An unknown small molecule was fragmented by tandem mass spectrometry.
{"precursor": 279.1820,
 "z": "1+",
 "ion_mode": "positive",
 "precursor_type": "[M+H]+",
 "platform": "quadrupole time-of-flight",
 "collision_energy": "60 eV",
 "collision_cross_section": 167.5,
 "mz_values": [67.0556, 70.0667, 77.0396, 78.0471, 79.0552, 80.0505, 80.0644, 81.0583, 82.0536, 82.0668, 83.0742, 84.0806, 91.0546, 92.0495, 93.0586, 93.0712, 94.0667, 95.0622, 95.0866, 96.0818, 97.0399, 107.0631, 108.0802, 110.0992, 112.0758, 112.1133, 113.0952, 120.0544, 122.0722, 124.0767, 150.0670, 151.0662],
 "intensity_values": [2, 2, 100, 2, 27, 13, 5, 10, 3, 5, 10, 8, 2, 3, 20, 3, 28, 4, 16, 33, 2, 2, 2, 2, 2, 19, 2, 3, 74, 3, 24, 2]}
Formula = C14H22N4O2
Smiles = CCC1(CO)CCCN1C(=O)C1CCc2[nH]nnc2C1
